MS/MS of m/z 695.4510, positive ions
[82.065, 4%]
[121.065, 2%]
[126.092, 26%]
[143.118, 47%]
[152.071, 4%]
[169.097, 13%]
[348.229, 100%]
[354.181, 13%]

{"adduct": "[2M+H]+", "formula": "C19H29N3O3", "groups": "amide; methoxy; urea; benzene ring; piperidine", "smiles": "COc1ccc(CCC(C)NC(=O)N2CCC(CC(N)=O)CC2)cc1", "instrument": "Bruker timsTOF Pro 2", "collision_energy": "stepped 20/40/60 eV", "ccs": "259.3"}
